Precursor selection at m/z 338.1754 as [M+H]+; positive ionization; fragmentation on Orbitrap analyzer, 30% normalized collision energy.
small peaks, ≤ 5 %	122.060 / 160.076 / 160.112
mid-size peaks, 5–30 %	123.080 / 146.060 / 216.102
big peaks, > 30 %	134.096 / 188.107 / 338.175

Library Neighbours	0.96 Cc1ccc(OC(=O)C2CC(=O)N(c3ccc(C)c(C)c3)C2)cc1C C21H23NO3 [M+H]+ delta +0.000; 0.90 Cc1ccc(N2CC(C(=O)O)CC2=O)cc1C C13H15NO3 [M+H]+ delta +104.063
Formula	C21H23NO3
Smiles	Cc1ccc(N2CC(C(=O)Oc3cc(C)ccc3C)CC2=O)c(C)c1
